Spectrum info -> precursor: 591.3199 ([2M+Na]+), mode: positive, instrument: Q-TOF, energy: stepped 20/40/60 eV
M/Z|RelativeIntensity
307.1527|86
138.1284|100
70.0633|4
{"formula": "C16H20N4O", "fragments": "307.1527 C16H20N4NaO+, 138.1284 C9H16N+, 70.0633 C4H8N+", "diagnostic_ions": "70.0633 = pyrrolinium (proline/pyrrolidine immonium)", "rdbe": "9", "groups": "tertiary amine; pyridine; pyrrolidine", "smiles": "c1ccc(-c2noc(C3CCCN3C3CCCC3)n2)nc1"}
